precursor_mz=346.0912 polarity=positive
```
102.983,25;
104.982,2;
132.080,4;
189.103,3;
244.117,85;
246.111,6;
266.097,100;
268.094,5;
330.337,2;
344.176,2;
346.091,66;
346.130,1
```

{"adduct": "[M+Na]+", "formula": "C16H21NO2S2", "precursor_ion": "C16H21NNaO2S2+", "fragments": "266.097 C15H17NNaS+; 244.117 C15H18NS+; 102.983 CH4NaO2S+", "smiles": "CC(C)c1ccc(-c2csc(C(C)(C)S(C)(=O)=O)n2)cc1", "instrument": "Bruker timsTOF Pro 2", "collision_energy": "20 eV", "ccs": "182.7"}
